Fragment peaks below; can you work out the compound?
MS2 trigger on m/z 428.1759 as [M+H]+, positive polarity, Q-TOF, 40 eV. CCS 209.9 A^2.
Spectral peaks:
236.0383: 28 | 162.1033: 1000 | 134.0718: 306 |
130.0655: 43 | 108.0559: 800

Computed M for [M+H]+: 428.1759 - 1.0073 = 427.1686
Candidates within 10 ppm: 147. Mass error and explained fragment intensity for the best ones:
C21H23ClFN7 -0.3 ppm, 100%
C29H21N3O +0.4 ppm, 100%
C19H19F2N9O +1.3 ppm, 100%
C21H25N5O3S +1.9 ppm, 100%
Candidates C21H25N5O3S and C29H21N3O explain the spectrum equally; C21H25N5O3S is correct (+1.9 ppm, RDBE 12).
Subformula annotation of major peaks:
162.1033 C9H12N3+, loss of C12H14N2O3S
134.0718 C7H8N3+, loss of C14H18N2O3S
130.0655 C9H8N+, loss of C12H18N4O3S
108.0559 C5H6N3+, loss of C16H20N2O3S
Putative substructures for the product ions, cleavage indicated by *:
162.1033 *C1CCN(c2ncccn2)CC1
Top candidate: N-{[2-(4-methanesulfonylphenyl)-1,3-oxazol-4-yl]methyl}-N-methyl-1-(pyrimidin-2-yl)piperidin-4-amine, C21H25N5O3S, SMILES CN(Cc1coc(-c2ccc(S(C)(=O)=O)cc2)n1)C1CCN(c2ncccn2)CC1
